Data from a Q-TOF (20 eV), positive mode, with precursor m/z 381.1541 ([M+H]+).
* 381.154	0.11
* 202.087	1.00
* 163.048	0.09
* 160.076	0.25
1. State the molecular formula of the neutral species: C18H19F3N4O2
2. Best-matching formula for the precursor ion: C18H20F3N4O2+
3. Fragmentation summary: 202.087 C12H12NO2+; 163.048 C6H6F3N2+; 160.076 C10H10NO+
4. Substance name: N-{[1-methyl-3-(trifluoromethyl)-1H-pyrazol-4-yl]methyl}-3-(2-oxo-1,2,3,4-tetrahydroquinolin-1-yl)propanamide
5. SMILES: Cn1cc(CNC(=O)CCN2C(=O)CCc3ccccc32)c(C(F)(F)F)n1
